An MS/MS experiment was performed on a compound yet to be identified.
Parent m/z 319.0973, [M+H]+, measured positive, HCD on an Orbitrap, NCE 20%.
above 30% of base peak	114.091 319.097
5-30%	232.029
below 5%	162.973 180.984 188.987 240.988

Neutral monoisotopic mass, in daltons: 318.0902
Formula, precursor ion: C14H21Cl2N2O2+
Fragment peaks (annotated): 232.029 C10H12Cl2NO+; 188.987 C8H7Cl2O+; 114.091 C6H12NO+
Formula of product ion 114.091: C6H12NO+
Annotated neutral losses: C4H9NO (morpholine) to 232.029
Empirical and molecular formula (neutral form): C14H20Cl2N2O2
What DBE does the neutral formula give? 5
Substructures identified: methoxy, secondary amine, tertiary amine, benzene ring, morpholine, aryl chloride
Structure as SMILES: COc1c(Cl)cc(Cl)cc1CNCCN1CCOCC1
Chemical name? N-(3,5-dichloro-2-methoxybenzyl)-2-(morpholin-4-yl)ethanamine
